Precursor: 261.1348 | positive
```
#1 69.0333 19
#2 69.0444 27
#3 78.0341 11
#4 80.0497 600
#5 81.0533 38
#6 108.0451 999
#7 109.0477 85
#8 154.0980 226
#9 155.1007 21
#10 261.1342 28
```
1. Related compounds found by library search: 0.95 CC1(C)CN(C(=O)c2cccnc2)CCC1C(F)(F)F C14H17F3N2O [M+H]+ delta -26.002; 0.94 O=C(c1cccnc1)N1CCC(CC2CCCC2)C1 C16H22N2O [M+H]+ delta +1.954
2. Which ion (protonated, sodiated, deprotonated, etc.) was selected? [M+H]+
3. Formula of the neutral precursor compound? C13H16N4O2
4. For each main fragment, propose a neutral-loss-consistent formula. 154.0980 C7H12N3O+, 108.0451 C6H6NO+, 80.0497 C5H6N+
5. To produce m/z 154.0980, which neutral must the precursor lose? C6H5NO
6. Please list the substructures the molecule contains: amide, alcohol, pyrazole
7. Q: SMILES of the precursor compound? O=C(Cc1ccc[nH]1)NC1CC(O)C1n1cccn1
8. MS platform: Bruker timsTOF Pro 2
9. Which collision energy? stepped 20/40/60 eV
10. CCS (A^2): 155.9
